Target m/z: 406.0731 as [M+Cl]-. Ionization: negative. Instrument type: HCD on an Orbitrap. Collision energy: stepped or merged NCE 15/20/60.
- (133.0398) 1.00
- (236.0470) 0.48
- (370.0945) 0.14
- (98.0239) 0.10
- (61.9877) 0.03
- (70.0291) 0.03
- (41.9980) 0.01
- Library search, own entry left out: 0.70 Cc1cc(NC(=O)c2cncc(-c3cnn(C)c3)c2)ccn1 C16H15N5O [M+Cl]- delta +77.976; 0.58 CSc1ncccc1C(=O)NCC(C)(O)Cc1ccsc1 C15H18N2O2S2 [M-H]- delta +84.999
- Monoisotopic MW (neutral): 371.1037
- Suggest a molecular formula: C19H18ClN3O3
- Degrees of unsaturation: 12
- What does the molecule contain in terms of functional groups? amide; benzene ring; aryl chloride
- Structural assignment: O=C(CCC(=O)Nc1noc2ccccc12)NCCc1ccc(Cl)cc1
- Common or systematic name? N-(1,2-BENZOXAZOL-3-YL)-N'-[2-(4-CHLOROPHENYL)ETHYL]BUTANEDIAMIDE
